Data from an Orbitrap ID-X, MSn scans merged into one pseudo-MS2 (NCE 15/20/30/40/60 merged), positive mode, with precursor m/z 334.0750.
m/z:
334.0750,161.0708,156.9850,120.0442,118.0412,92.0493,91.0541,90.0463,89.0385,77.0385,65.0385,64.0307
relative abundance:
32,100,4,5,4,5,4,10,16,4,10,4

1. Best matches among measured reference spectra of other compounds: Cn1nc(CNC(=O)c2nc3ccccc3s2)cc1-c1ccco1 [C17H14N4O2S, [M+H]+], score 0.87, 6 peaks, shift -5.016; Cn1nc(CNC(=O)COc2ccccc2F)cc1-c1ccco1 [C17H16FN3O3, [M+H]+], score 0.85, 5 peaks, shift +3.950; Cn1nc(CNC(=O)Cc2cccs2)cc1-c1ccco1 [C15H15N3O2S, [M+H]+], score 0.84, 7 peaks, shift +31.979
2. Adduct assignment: [M+H]+
3. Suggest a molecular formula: C16H13ClFN3O2
4. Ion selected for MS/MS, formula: C16H14ClFN3O2+
5. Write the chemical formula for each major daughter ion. 161.0708 C9H9N2O+, 156.9850 C7H3ClFO+, 120.0442 C7H6NO+, 77.0385 C6H5+
6. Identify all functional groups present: amide, benzene ring, furan, pyrazole, aryl fluoride, aryl chloride
7. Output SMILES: Cn1nc(CNC(=O)c2ccc(F)cc2Cl)cc1-c1ccco1
